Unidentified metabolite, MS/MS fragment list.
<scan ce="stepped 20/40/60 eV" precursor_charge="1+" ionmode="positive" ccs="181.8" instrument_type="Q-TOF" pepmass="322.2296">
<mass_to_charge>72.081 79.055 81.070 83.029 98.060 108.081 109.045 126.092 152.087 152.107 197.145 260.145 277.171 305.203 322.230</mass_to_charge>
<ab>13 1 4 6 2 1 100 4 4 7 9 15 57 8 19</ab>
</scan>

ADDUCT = [M+H]+
FORMULA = C18H28FN3O
SMILES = CN(C)CCN(Cc1ccc(F)cc1)C(=O)C1CCCC(N)C1
NAME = 3-amino-N-[2-(dimethylamino)ethyl]-N-[(4-fluorophenyl)methyl]cyclohexane-1-carboxamide
